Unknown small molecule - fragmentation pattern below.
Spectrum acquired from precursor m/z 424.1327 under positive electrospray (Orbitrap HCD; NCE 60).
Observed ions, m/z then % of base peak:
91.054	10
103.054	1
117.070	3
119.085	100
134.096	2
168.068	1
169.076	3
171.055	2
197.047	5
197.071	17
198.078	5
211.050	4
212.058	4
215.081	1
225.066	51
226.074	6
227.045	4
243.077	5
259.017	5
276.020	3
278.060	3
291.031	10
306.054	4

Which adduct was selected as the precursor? [M+H]+. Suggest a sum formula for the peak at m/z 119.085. C9H11+. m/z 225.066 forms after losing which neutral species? C9H13NO2S. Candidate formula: C22H21N3O4S. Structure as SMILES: C1(=O)c2cc(S(=O)(=O)NCc3ccc(C)c(C)c3)ccc2Oc2cccnc2N1C.
